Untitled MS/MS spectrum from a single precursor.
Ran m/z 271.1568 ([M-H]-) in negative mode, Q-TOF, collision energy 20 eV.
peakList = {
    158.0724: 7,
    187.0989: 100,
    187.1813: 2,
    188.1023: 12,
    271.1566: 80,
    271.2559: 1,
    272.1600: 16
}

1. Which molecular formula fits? C15H20N4O
2. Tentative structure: c1(CCNC(=O)CC(C)C)nc(-c2ccccc2)n[nH]1
